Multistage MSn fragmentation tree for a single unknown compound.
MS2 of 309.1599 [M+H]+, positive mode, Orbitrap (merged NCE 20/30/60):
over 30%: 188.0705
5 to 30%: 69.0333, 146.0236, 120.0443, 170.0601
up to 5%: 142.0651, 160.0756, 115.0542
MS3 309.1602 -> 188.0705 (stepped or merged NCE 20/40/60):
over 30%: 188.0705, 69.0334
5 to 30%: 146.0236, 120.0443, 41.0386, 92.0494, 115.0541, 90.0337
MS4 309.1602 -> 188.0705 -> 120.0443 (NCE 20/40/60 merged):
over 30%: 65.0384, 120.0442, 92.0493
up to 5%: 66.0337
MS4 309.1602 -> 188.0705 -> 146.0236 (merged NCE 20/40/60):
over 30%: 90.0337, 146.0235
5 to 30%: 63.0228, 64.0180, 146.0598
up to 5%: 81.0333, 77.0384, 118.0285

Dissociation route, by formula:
C19H21N2O2+ -(C8H11N)-> C11H10NO2+ -(C4H4O)-> C7H6NO+
C19H21N2O2+ -(C8H11N)-> C11H10NO2+ -(C3H6)-> C8H4NO2+
Proposed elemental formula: C19H20N2O2. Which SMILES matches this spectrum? Cc1ccc(NC(=O)c2ccccc2NC(=O)C2CC2)cc1C.
